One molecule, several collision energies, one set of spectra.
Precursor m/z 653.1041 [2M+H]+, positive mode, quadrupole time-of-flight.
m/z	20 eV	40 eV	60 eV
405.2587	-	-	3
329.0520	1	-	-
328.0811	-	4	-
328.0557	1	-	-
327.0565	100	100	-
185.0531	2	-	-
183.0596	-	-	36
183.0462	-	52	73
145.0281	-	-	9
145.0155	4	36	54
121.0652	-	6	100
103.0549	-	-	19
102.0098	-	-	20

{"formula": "C14H15ClN2O3S", "smiles": "CS(=O)(=O)c1ccc(C(C)NC(=O)c2cc(Cl)c[nH]2)cc1"}
